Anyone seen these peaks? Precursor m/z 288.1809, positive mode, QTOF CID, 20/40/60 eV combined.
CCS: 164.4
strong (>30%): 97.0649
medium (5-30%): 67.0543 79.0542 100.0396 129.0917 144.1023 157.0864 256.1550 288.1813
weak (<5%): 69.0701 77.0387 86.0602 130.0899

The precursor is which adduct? [M+H]+
In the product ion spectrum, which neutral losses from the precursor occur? CH4O (methanol) to 256.1550
So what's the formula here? C14H25NO5
Degrees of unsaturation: 3
Structural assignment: COCC1(C(=O)N2CC(OC)C(OC)C2)CCOCC1
